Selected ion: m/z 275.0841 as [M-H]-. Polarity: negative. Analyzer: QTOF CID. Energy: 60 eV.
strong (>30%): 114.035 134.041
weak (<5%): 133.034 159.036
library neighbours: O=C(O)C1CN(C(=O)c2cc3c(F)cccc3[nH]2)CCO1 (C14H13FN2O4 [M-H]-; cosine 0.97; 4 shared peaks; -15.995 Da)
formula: C14H13FN2O3
smiles: O=C(O)C1CCN(C(=O)c2cc3cc(F)ccc3[nH]2)C1
